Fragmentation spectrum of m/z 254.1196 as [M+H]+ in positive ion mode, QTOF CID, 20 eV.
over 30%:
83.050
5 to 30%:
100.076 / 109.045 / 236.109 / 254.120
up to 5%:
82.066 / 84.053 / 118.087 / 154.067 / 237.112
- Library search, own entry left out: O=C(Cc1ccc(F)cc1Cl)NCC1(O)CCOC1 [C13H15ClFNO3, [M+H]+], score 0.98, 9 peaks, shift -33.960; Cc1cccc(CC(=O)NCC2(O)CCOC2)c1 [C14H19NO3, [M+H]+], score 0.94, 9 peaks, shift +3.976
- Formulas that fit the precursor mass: C8H20ClN5S (-1.9 ppm), C13H16FNO3 (+3.6 ppm), C6H19N7S2 (-7.9 ppm), C16H15NO2 (+8.1 ppm); 15 CHNOPSFCl formulas within 10 ppm
- Neutral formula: C13H16FNO3
- Note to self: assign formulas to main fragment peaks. 236.109 C13H15FNO2+, 109.045 C7H6F+, 83.050 C5H7O+
- Structure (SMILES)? C1CC(O)(CNC(=O)Cc2cccc(F)c2)CO1
